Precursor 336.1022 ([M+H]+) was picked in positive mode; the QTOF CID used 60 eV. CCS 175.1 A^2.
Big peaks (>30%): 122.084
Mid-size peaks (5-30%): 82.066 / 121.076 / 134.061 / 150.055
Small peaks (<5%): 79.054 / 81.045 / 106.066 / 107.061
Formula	C15H17N3O4S
Smiles	CN(c1ccc(C(=O)O)cc1)S(=O)(=O)c1cnc2n1CCCC2
